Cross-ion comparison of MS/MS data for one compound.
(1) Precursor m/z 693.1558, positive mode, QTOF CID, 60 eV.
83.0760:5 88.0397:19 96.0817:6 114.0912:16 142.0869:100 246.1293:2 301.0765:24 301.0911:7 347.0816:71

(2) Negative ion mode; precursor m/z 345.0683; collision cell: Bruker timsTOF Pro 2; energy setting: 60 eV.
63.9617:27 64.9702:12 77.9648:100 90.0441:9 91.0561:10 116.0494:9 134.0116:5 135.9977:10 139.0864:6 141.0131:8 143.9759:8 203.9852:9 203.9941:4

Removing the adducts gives 346.0743 from 693.1558 as [2M+H]+; 346.0756 from 345.0683 as [M-H]-.
What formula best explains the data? C14H19ClN2O4S
Top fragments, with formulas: from the [M-H]- precursor, 141.0131 C5H5N2OS-; 91.0561 C7H7-; 77.9648 NO2S-; 64.9702 HO2S-; 63.9617 O2S-
SMILES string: Cc1cccc(Cl)c1S(=O)(=O)NC1CCN(CC(=O)O)CC1
